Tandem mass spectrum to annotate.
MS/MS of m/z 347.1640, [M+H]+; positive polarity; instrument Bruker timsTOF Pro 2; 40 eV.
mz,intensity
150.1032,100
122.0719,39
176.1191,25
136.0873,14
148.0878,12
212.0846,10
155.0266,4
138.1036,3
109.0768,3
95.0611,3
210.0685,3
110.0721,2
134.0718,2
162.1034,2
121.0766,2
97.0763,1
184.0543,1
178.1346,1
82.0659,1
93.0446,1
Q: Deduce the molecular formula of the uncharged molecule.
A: C18H23ClN4O
Q: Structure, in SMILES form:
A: Cc1ccc(N2CCCN(CCOc3ccccc3Cl)CC2)nn1
Q: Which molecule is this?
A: 1-[2-(2-chlorophenoxy)ethyl]-4-(6-methylpyridazin-3-yl)-1,4-diazepane
